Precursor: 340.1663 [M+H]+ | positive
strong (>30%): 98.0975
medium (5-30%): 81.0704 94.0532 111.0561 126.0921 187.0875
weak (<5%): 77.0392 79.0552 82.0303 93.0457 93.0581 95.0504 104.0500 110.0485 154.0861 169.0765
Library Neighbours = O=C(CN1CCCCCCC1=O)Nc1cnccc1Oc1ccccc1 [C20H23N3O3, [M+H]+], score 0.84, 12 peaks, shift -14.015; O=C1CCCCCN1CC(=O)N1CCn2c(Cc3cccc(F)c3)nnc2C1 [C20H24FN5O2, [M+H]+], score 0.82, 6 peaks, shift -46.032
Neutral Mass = 339.1583
Formula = C19H21N3O3
Smiles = O=C(CN1CCCCCC1=O)Nc1cnccc1Oc1ccccc1
Name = 2-(2-oxoazepan-1-yl)-N-(4-phenoxypyridin-3-yl)acetamide
Instrument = Bruker timsTOF Pro 2
Collision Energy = 60 eV
Ccs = 185.1
